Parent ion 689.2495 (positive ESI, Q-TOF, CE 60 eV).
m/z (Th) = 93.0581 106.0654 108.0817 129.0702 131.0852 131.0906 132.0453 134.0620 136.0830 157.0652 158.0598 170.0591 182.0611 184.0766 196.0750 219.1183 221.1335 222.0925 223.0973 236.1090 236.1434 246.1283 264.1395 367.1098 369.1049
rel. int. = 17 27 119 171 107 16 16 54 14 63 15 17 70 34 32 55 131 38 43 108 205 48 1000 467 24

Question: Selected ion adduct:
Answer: [2M+H]+
Question: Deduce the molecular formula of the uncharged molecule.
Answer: C18H20N2O3S
Question: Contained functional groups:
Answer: amide, sulfonamide, benzene ring
Question: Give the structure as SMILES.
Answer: NS(=O)(=O)Cc1cccc(NC(=O)C2CCCc3ccccc32)c1
